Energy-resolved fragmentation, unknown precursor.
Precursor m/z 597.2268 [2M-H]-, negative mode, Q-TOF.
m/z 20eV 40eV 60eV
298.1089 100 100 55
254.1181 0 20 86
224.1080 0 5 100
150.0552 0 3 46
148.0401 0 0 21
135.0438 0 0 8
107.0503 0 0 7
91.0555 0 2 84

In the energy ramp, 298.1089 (C17H16NO4-) starts as the base peak and 224.1080 (C15H14NO-) ends as it.
FRAGMENTS	298.1089 C17H16NO4-; 254.1181 C16H16NO2-; 224.1080 C15H14NO-; 150.0552 C8H8NO2-; 148.0401 C8H6NO2-; 91.0555 C7H7-
FORMULA	C17H17NO4
SMILES	COc1ccc(C(=O)NCCc2cccc(C(=O)O)c2)cc1
